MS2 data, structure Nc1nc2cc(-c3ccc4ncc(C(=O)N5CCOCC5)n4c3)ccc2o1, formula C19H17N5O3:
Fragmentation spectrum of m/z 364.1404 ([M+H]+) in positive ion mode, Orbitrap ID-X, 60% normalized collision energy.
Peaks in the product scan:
42.0339 13
45.0335 3
70.0286 100
82.0650 2
86.0599 4
110.0599 2
114.0548 21
140.0495 2
168.0444 22
179.0605 4
209.0710 3
210.0664 27
222.0663 8
228.0769 20
249.0773 17
250.0853 3
251.0928 91
277.0723 52
279.0880 23
364.1402 19
